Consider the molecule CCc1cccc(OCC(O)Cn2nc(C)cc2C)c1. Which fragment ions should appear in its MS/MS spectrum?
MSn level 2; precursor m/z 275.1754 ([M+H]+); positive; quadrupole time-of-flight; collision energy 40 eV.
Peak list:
153.103:100 (C8H13N2O+) / 109.077:95 (C6H9N2+) / 105.071:36 (C8H9+) / 97.077:30 (C5H9N2+) / 135.092:28 (C8H11N2+) / 137.108:12 (C8H13N2+) / 133.065:10 (C9H9O+) / 79.055:9 (C6H7+) / 132.058:9 (C9H8O+) / 91.055:6 (C7H7+) / 123.092:6 (C7H11N2+) / 103.055:6 (C8H7+) / 77.040:5 (C6H5+) / 107.051:5 (C7H7O+) / 133.102:3 (C10H13+) / 95.061:2 (C5H7N2+)
CCS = 168.2
